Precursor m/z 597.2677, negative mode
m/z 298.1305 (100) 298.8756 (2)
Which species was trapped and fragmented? [2M-H]-. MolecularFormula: C15H17N5O2. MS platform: Bruker timsTOF Pro 2. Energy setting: 40 eV. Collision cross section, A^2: 225.7.
